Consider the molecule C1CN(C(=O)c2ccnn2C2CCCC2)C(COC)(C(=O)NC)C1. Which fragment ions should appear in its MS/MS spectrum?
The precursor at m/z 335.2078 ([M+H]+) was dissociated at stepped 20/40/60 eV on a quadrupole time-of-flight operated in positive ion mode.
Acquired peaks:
**Abundant [> 30 %]** 236.1037 [C11H14N3O3+], 208.1089 [C10H14N3O2+], 176.0826 [C9H10N3O+], 114.0919 [C6H12NO+], 95.0243 [C4H3N2O+]
**Less abundant [5–30 %]** 335.2074 [C17H27N4O3+], 235.1197 [C11H15N4O2+], 82.0653 [C5H8N+]
